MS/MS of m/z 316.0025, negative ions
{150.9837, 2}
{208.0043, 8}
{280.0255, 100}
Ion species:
[M+Cl]-
Monoisotopic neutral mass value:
281.0333
Candidate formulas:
C8H12F5NS2 (-0.1 ppm), C10H10F3NO3S (-0.9 ppm), C5H11ClF3N5OS (+2.2 ppm), C7H11F4NO4S (-5.0 ppm); 20 CHNOPSFCl formulas within 5 ppm
Empirical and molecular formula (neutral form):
C10H10F3NO3S
Substructures:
carboxylic acid, amide, thiophene, trifluoromethyl
Enter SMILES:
CN(CCC(=O)O)C(=O)c1ccsc1C(F)(F)F
Instrument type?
Orbitrap ID-X
Collision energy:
15% (normalized)
